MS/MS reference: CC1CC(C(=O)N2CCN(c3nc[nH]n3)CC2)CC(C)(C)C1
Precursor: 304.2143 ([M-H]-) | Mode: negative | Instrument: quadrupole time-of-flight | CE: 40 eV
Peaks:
s (over 30%): m/z 109.051	135.067	152.094
m (5 to 30%): m/z 108.043	168.138	304.215
w (up to 5%): m/z 82.027	107.036
